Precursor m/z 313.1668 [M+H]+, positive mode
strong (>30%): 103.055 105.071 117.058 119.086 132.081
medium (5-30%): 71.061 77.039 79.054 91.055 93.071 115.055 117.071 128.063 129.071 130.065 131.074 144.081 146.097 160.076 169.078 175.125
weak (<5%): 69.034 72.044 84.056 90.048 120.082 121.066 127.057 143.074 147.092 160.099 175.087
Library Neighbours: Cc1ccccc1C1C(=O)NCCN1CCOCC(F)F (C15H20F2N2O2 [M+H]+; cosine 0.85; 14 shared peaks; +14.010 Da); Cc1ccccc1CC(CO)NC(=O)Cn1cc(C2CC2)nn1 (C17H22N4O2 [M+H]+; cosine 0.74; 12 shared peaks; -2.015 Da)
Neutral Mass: 312.1586
Candidate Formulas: C10H20N10S (+0.7 ppm), C17H20N4O2 (+2.9 ppm), C9H24N6O4S (+5.0 ppm), C14H24N4O2S (-7.9 ppm), C15H30Cl2O2 (-8.8 ppm); 31 CHNOPSFCl formulas within 10 ppm
Formula: C17H20N4O2
Diagnostic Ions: 91.055 = benzyl/tropylium; 77.039 = phenyl
Smiles: Cc1ccccc1C1C(=O)NCCN1Cc1noc(C2CC2)n1
Instrument: Bruker timsTOF Pro 2
Collision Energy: 60 eV
Ccs: 175.3
